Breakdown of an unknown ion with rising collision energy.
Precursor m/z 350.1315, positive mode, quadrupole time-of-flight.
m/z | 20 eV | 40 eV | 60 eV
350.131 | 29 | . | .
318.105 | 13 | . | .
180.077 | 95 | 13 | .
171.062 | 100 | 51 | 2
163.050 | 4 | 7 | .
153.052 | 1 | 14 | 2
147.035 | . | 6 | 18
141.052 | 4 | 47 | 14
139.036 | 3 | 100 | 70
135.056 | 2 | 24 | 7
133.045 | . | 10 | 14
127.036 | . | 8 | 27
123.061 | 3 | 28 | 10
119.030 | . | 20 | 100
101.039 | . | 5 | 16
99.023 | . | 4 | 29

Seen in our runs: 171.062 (C9H9F2O+) tops the low-energy scan, 119.030 (C8H4F+) tops the high-energy scan.
- How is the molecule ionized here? [M+H]+
- What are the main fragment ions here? 318.105 C16H14F2N3O2+; 180.077 C8H10N3O2+; 171.062 C9H9F2O+; 153.052 C9H7F2+; 141.052 C8H7F2+; 139.036 C8H5F2+; 133.045 C9H6F+; 127.036 C7H5F2+
- Which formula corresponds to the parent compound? C17H17F2N3O3
- SMILES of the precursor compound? COCC(NC(=O)c1cc(=O)[nH]c(C2CC2)n1)c1ccc(F)c(F)c1
